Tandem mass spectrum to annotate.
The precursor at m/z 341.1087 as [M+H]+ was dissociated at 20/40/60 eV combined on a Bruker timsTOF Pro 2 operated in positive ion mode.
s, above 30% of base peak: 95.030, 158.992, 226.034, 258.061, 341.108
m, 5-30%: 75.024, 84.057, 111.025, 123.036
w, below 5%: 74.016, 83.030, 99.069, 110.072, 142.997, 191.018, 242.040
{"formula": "C14H17FN4O3S", "groups": "methoxy; sulfonamide; benzene ring; pyrrolidine; aryl fluoride", "smiles": "COC1CC(c2nncn2C)N(S(=O)(=O)c2ccccc2F)C1"}
